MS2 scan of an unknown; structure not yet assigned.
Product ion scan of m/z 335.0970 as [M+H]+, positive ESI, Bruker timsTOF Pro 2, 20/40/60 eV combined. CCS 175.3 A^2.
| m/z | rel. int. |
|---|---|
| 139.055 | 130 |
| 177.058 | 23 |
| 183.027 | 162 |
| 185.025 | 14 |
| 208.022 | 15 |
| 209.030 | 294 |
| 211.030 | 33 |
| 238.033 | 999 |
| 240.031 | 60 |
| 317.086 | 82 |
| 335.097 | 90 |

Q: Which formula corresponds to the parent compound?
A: C18H14N4OS
Q: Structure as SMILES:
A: Cn1ccc(NC(=O)c2ccccc2Sc2ccccc2C#N)n1
